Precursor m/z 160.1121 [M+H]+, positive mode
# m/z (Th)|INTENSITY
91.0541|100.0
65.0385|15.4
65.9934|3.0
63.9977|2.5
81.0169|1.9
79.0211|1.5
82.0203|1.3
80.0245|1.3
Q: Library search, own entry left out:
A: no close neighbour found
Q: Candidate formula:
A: C11H13N
Q: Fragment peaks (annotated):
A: 91.0541 C7H7+, 65.0385 C5H5+
Q: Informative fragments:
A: 91.0541 = benzyl/tropylium
Q: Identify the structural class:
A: Benzene and substituted derivatives / Phenylmethylamines
Q: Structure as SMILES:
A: C#CCN(C)Cc1ccccc1
Q: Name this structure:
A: pargyline
Q: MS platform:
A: Orbitrap ID-X
Q: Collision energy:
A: 60% (normalized)
